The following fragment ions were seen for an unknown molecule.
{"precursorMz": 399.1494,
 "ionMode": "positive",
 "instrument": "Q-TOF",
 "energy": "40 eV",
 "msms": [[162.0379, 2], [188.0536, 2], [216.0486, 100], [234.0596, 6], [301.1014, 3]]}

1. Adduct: [M+H]+
2. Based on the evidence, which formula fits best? C20H22N4O3S
3. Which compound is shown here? (3R,5R)-5-(5-ethyl-1,3,4-oxadiazol-2-yl)-1-[2-(2-phenylethyl)-1,3-thiazole-4-carbonyl]pyrrolidin-3-ol
4. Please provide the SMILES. CCc1nnc(C2CC(O)CN2C(=O)c2csc(CCc3ccccc3)n2)o1
